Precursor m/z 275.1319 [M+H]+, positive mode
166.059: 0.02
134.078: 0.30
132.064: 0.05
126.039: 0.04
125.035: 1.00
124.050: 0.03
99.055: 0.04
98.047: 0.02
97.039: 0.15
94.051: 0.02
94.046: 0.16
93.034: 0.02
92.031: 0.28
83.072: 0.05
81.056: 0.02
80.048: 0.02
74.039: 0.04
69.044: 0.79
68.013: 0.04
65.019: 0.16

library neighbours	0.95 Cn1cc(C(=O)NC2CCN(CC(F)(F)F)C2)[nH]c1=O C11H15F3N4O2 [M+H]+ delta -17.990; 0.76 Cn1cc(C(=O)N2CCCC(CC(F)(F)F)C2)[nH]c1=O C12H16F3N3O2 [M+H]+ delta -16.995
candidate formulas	C13H20ClFN2O (-0.7 ppm), C11H16F2N4O2 (+1.8 ppm), C14H18N4S (-2.2 ppm), C15H24Cl2 (-3.2 ppm), C13H23ClN2S (-8.8 ppm); 16 CHNOPSFCl formulas within 10 ppm
formula	C11H16F2N4O2
smiles	Cn1cc(C(=O)NC2CCN(CC(F)F)C2)[nH]c1=O
instrument	Bruker timsTOF Pro 2
collision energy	60 eV
ccs	158.4
